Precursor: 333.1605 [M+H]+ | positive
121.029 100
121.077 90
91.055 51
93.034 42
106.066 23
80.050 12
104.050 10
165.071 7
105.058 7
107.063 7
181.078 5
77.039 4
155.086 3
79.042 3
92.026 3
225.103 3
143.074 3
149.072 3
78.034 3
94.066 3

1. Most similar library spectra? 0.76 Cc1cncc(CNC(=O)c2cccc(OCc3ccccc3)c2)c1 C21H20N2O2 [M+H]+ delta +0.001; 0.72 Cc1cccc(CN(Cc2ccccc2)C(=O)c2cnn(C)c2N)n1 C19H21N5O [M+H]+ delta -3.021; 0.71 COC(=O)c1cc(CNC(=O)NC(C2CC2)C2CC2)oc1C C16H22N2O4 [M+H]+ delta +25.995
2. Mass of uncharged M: 332.1525
3. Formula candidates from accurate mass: C10H25FN4O5S (+0.8 ppm), C21H20N2O2 (+2.2 ppm), C11H26F2N4OS2 (+4.9 ppm), C12H23F3N2O5 (-8.1 ppm); 52 CHNOPSFCl formulas within 10 ppm
4. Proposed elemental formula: C21H20N2O2
5. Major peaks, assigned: 121.077 C7H9N2+, 121.029 C7H5O2+, 91.055 C7H7+
6. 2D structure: O(Cc1ccccc1)c1cccc(C(=O)NC(C)c2cccnc2)c1
7. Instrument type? Bruker timsTOF Pro 2
8. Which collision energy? 60 eV
9. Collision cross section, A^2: 186.5
